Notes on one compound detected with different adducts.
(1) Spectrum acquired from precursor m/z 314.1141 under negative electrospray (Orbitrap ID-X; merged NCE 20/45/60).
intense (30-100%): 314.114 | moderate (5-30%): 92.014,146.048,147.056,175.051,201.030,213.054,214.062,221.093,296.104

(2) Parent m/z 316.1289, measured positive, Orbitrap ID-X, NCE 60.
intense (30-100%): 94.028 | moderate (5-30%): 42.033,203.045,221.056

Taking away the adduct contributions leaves 315.1214 from 314.1141 as [M-H]-; 315.1216 from 316.1289 as [M+H]+.
Q: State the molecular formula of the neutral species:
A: C16H17N3O4
Q: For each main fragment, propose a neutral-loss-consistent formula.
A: from the [M+H]+ precursor, 203.045 C10H7N2O3+, 94.028 C5H4NO+, 42.033 C2H4N+
Q: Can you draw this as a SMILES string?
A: Cc1nc(-c2ccco2)[nH]c(=O)c1C(=O)N1CCC2CC2(O)C1
